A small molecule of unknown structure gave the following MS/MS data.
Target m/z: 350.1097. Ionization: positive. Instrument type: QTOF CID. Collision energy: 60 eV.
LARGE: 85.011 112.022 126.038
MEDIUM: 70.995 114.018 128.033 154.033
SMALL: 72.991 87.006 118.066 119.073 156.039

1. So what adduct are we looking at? [M+H]+
2. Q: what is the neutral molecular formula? C17H20ClN3OS
3. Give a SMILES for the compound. C(Cc1csc(C)n1)C(=O)N1CCN(c2ccc(Cl)cc2)CC1
4. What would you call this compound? 1-[4-(4-chlorophenyl)piperazin-1-yl]-3-(2-methyl-1,3-thiazol-4-yl)propan-1-one
